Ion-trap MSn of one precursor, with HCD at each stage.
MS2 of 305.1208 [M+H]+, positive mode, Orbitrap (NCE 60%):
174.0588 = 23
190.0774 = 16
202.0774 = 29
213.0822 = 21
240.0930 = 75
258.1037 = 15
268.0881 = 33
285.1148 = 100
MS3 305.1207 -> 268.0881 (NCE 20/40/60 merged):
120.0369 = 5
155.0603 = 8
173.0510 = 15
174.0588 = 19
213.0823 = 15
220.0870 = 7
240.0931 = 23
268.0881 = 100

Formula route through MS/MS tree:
C15H15F2N4O+ -(FH4N)-> C15H11FN3O+
FORMULA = C15H14F2N4O
SMILES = O=C(N)C1(F)CCN(c2ncnc(-c3ccccc3)c2F)C1
NAME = 3-fluoro-1-(5-fluoro-6-phenylpyrimidin-4-yl)pyrrolidine-3-carboxamide
